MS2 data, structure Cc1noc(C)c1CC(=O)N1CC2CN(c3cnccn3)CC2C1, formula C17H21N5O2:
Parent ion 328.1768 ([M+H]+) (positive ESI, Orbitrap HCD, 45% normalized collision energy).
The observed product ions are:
44.0494 [0.136](C2H6N+) 68.0493 [0.252](C4H6N+) 82.0649 [0.046](C5H8N+) 96.0442 [0.022](C5H6NO+) 96.0806 [0.068](C6H10N+) 98.0598 [0.025](C5H8NO+) 108.0555 [0.028](C5H6N3+) 110.0598 [0.628](C6H8NO+) 122.0711 [0.135](C6H8N3+) 124.0755 [0.072](C7H10NO+)
138.0548 [0.083](C7H8NO2+) 146.0712 [0.025](C8H8N3+) 148.0868 [0.038](C8H10N3+) 158.0711 [0.030](C9H8N3+) 160.0867 [0.035](C9H10N3+) 165.1022 [0.075](C9H13N2O+) 174.1027 [0.021](C10H12N3+) 189.1134 [0.067](C10H13N4+) 191.1290 [1.000](C10H15N4+) 328.1767 [0.130](C17H22N5O2+)
